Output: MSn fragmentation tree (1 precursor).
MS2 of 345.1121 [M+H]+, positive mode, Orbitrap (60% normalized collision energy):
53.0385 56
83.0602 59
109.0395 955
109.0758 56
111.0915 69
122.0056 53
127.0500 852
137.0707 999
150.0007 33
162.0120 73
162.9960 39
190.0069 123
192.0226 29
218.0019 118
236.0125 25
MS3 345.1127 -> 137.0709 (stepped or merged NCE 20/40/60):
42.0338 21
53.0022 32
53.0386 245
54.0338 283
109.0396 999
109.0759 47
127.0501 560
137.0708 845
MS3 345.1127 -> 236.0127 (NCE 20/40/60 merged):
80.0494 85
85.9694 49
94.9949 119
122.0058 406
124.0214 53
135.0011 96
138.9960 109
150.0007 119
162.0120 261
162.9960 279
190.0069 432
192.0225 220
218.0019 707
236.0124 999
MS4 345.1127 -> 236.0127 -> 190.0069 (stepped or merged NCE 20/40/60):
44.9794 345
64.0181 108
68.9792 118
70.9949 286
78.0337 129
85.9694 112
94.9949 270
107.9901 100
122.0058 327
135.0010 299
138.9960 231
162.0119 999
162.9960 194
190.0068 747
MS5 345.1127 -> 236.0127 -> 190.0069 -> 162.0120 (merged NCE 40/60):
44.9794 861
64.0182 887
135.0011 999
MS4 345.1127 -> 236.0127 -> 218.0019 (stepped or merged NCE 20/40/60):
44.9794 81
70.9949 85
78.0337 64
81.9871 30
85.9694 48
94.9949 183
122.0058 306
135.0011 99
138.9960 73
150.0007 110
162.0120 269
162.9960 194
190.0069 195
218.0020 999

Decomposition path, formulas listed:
C15H17N6O2S+ -(C8H8N4OS)-> C7H9N2O+
Q: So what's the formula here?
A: C15H16N6O2S
Q: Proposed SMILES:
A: CCn1nc(C)cc1C(=O)Nc1nc(-c2c[nH]c(C(N)=O)c2)cs1
